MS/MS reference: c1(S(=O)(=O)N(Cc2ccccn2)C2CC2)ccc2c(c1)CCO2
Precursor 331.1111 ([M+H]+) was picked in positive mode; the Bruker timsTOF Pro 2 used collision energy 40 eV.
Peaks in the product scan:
# major (30-100%)
93.0575 [C6H7N+],119.0495 [C8H7O+],119.0610 [C7H7N2+]
# moderate (5-30%)
91.0543 [C7H7+],92.0496 [C6H6N+],120.0586 [C8H8O+],135.0447,167.0168 [C8H7O2S+],183.0115 [C8H7O3S+]
# minor (0-5%)
133.0761 [C8H9N2+],147.0557,147.0919 [C9H11N2+]
